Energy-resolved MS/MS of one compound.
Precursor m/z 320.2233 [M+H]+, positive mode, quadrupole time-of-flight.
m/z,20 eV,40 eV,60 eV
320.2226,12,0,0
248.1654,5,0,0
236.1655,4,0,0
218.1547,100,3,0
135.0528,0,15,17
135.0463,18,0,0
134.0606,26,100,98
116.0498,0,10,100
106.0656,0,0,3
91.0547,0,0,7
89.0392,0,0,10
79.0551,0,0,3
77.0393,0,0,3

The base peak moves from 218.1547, C14H20NO+, at the lowest energy to 116.0498, C8H6N+, at the highest.
1. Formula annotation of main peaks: 218.1547 C14H20NO+, 135.0463 C8H7O2+, 134.0606 C8H8NO+, 116.0498 C8H6N+
2. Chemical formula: C19H29NO3
3. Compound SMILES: CC(NC(=O)c1ccccc1COC1CCOCC1)C(C)(C)C
4. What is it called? N-(3,3-dimethylbutan-2-yl)-2-[(oxan-4-yloxy)methyl]benzamide
